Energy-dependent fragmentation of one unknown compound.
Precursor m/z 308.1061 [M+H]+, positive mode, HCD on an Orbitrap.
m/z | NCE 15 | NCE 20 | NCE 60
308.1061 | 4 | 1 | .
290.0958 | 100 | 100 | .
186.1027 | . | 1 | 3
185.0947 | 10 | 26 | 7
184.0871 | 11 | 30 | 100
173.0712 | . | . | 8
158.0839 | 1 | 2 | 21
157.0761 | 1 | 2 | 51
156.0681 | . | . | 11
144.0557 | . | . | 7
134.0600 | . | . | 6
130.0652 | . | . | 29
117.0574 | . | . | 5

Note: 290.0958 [C14H16N3O2S+] is the top peak at low CE, replaced by 184.0871 [C11H10N3+] once the energy is high.
Empirical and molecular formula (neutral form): C14H17N3O3S
Proposed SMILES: C(O)(CNS(=O)(=O)C1CC1)c1ccc(-n2cccn2)cc1
